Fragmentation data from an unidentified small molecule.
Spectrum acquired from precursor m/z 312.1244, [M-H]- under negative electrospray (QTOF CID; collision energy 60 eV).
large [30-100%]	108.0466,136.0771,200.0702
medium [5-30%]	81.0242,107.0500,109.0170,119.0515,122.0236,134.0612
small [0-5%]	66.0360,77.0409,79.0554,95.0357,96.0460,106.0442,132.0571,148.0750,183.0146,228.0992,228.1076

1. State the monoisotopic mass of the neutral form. 313.1314
2. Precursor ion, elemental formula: C18H18NO4-
3. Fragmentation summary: 200.0702 C12H10NO2-; 136.0771 C8H10NO-; 108.0466 C6H6NO-
4. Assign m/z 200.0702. C12H10NO2-
5. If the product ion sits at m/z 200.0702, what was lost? C6H8O2
6. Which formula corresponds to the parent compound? C18H19NO4
7. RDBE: 10
8. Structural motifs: carboxylic acid; amide; benzene ring; pyrrolidine; furan
9. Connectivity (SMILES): O=C(O)c1ccc(CCC(=O)N2CCCC2c2ccco2)cc1
